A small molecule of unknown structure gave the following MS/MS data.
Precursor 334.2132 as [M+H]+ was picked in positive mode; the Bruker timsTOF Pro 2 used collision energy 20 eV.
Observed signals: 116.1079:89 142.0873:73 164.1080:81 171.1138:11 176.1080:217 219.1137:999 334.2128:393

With [M+H]+ as the ion type, we get M = 334.2132 - 1.0073 = 333.2059.
17 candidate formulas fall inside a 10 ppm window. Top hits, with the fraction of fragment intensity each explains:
C11H27N9OS 0.0 ppm, 85%
C18H27N3O3 +2.0 ppm, 100%
C11H24FN9O2 +6.7 ppm, 85%
Fragments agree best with C18H27N3O3, which has 7 rings plus double bonds and a +2.0 ppm error.
Key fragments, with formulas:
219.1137 C12H15N2O2+, loss of C6H13NO
176.1080 C11H14NO+, loss of C7H14N2O2
164.1080 C10H14NO+, loss of C8H14N2O2
142.0873 C7H12NO2+, loss of C11H16N2O
116.1079 C6H14NO+, loss of C12H14N2O2
Spectrum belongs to 3-(hydroxymethyl)-N-{[2-(morpholin-4-yl)phenyl]methyl}piperidine-1-carboxamide (C18H27N3O3); structure given as O=C(NCc1ccccc1N1CCOCC1)N1CCCC(CO)C1.
Be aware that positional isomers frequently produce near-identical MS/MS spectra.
